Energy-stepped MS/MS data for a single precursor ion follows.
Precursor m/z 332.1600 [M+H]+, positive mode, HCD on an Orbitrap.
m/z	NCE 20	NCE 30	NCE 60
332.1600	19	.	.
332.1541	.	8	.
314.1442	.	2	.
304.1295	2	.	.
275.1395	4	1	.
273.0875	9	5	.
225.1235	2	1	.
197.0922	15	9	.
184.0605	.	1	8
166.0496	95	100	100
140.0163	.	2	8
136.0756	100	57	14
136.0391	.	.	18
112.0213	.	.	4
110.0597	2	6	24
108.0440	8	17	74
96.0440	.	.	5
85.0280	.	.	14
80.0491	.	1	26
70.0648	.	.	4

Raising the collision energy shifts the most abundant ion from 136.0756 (C8H10NO+) to 166.0496 (C8H8NO3+).
1. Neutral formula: C17H21N3O4
2. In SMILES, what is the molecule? CCOc1ncccc1CN(C)C(=O)c1ccc(OC)nc1OC
